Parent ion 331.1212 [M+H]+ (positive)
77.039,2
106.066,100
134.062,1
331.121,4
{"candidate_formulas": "C15H22O6S (+0.6 ppm), C18H19ClN2O2 (+1.3 ppm), C19H14N4O2 (+6.8 ppm), C11H24ClN2O5P (+8.4 ppm), C12H26O6S2 (-9.6 ppm); 66 CHNOPSFCl formulas within 10 ppm", "formula": "C18H19ClN2O2", "precursor_ion": "C18H20ClN2O2+", "fragments": "106.066 C7H8N+", "smiles": "O=C(CCc1ccncc1)N1CCC(O)C1c1ccc(Cl)cc1", "instrument": "Bruker timsTOF Pro 2", "collision_energy": "40 eV", "ccs": "176.6"}
